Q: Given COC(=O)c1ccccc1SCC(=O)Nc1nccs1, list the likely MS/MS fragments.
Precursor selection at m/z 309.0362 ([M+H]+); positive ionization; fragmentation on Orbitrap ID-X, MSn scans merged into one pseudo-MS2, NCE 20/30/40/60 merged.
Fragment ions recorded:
#m/z	rel. int.	Ion
309.036	164	C13H13N2O3S2+
277.010	309	C12H9N2O2S2+
235.000	999
233.020	78	C11H9N2S2+
207.005	67
202.019	76
181.032	144	C9H9O2S+
167.016	88	C8H7O2S+
149.005	87	C8H5OS+
137.005	295	C7H5OS+
135.998	218	C7H4OS+
126.996	286	C4H3N2OS+
113.017	294	C4H5N2S+
109.011	180	C6H5S+
108.003	123	C6H4S+
101.017	589	C3H5N2S+
86.006	84	C3H4NS+
65.038	110
58.995	307	C2H3S+
45.033	154	C2H5O+
